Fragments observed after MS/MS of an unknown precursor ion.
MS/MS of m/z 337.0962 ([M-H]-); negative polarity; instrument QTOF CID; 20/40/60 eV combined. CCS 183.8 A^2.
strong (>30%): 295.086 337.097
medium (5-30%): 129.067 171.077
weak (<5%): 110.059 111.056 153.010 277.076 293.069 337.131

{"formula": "C16H19ClN2O4", "groups": "amide, alcohol, benzene ring, pyrrolidine, aryl chloride", "smiles": "CC(=O)N1CC(O)CC1C(=O)NCc1cc(Cl)cc2c1OCC2", "name": "(2R,4S)-1-acetyl-N-[(5-chloro-2,3-dihydro-1-benzofuran-7-yl)methyl]-4-hydroxypyrrolidine-2-carboxamide"}
